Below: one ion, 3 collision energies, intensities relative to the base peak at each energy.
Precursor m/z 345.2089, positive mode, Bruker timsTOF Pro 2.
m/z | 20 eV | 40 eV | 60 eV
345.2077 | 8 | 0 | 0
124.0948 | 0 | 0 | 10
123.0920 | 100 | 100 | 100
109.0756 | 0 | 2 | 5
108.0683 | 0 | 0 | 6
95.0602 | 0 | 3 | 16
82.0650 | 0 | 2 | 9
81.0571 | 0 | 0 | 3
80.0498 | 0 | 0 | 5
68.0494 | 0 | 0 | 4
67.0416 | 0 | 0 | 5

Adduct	[M+H]+
Fragments	123.0920 C7H11N2+, 95.0602 C5H7N2+
Formula	C19H25FN4O
Smiles	CCc1nn(C)cc1CN1CCC(NC(=O)c2ccccc2F)CC1
